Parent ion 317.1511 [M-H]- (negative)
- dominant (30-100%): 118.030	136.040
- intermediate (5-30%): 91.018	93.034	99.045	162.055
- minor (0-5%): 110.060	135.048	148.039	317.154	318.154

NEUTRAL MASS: 318.1580
FORMULA: C17H22N2O4
PRECURSOR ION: C17H21N2O4-
FRAGMENTS: 162.055 C9H8NO2-; 148.039 C8H6NO2-; 136.040 C7H6NO2-; 118.030 C7H4NO-; 110.060 C6H8NO-; 99.045 C5H7O2-; 93.034 C6H5O-; 91.018 C6H3O-
GROUPS: amide; phenol; benzene ring; piperidine; morpholine
SMILES: O=C(c1ccccc1O)N1CCCC(C(=O)N2CCOCC2)C1
INSTRUMENT: Bruker timsTOF Pro 2
COLLISION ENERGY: 40 eV
CCS: 173.0
